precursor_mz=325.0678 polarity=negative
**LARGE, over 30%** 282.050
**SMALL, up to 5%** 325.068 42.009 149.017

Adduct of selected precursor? [M-H]-. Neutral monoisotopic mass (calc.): 326.0750. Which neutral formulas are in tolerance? C9H10F4N6O3 (+0.1 ppm), C15H11FN6S (+0.3 ppm), C14H21ClF2S2 (+2.9 ppm), C11H20Cl2N4OS (+4.9 ppm), C17H12ClFN4 (+5.0 ppm); 41 CHNOPSFCl formulas within 5 ppm. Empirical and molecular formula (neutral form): C15H11FN6S. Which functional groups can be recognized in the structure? thioether, benzene ring, imidazole, aryl fluoride. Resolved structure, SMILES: Fc1ccc(-n2nnnc2CSc2nc3ccccc3[nH]2)cc1. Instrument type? Orbitrap ID-X. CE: 20% (normalized).
